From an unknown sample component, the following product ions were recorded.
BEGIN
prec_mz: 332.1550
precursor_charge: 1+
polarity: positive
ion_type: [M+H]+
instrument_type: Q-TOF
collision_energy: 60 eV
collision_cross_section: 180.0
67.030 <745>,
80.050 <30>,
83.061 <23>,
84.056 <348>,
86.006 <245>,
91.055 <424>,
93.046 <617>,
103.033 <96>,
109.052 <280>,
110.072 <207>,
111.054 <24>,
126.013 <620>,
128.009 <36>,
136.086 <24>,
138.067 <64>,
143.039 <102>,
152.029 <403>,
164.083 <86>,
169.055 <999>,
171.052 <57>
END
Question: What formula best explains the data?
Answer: C16H21N5OS
Question: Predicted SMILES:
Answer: CC(Sc1nc(N)cc(N)n1)C(=O)NCC(C)c1ccccc1
